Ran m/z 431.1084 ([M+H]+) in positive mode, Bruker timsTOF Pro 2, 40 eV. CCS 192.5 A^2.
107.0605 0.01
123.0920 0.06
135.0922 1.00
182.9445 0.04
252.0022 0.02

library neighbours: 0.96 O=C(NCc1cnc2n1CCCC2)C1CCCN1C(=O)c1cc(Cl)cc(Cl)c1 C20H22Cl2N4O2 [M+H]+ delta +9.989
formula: C20H23BrN4O2
fragments: 182.9445 C7H4BrO+; 135.0922 C8H11N2+; 123.0920 C7H11N2+
smiles: O=C(NCc1cnc2n1CCCC2)C1CCCN1C(=O)c1ccc(Br)cc1
name: 1-(4-bromobenzoyl)-N-({5H,6H,7H,8H-imidazo[1,2-a]pyridin-3-yl}methyl)pyrrolidine-2-carboxamide
